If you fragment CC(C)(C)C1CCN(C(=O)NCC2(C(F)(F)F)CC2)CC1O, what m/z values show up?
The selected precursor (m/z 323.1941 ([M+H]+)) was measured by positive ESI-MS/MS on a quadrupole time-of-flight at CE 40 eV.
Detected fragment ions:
> 30 %: m/z 140.144 [C9H18N+]
5–30 %: m/z 175.069 / 285.178
≤ 5 %: m/z 84.082 [C5H10N+] / 97.102 [C7H13+] / 103.036 [C5H5F2+] / 138.092 [C8H12NO+]
